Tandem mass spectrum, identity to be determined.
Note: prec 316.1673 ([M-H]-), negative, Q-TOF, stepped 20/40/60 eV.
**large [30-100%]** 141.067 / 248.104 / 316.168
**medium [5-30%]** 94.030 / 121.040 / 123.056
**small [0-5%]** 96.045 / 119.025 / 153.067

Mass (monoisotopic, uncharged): 317.1739. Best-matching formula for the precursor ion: C17H22N3O3-. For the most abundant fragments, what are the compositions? 248.104 C12H14N3O3-, 141.067 C6H9N2O2-, 123.056 C6H7N2O-, 121.040 C6H5N2O-, 94.030 C5H4NO-. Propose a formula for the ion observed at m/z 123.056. C6H7N2O-. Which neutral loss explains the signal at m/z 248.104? C5H8. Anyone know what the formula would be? C17H23N3O3. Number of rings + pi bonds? 8. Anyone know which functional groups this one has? amide, lactam, pyridine. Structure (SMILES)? O=C1CCCC(C(=O)NCc2cccnc2OC2CCCC2)N1.
